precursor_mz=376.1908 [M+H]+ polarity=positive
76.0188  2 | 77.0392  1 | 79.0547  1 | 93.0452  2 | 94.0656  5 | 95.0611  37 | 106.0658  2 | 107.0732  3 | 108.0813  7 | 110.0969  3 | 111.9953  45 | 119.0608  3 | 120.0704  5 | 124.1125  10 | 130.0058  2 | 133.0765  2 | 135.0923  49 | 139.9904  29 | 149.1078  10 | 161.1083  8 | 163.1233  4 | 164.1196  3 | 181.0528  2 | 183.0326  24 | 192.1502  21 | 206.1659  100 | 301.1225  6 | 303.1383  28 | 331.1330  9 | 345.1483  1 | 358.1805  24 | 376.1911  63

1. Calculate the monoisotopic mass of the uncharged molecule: 375.1826
2. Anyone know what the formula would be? C19H26ClN5O
3. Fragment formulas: 358.1805 C19H25ClN5+, 303.1383 C16H20ClN4+, 206.1659 C12H20N3+, 183.0326 C8H8ClN2O+, 139.9904 C6H3ClNO+, 135.0923 C8H11N2+, 111.9953 C5H3ClN+, 95.0611 C5H7N2+
4. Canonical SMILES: CCN1CCCC(CN(C)C(=O)c2ccc(Cl)cn2)C1c1cnn(C)c1
5. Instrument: Bruker timsTOF Pro 2
6. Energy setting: stepped 20/40/60 eV
7. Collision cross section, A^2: 191.2
